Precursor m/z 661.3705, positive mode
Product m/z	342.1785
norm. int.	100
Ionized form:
[2M+Na]+
Candidate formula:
C17H25N3O3
SMILES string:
Cn1cc(C(=O)NC2CC(O)C23CCOCC3)c(C2CCC2)n1
Instrument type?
Bruker timsTOF Pro 2
Collision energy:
20/40/60 eV combined
CCS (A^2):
259.8
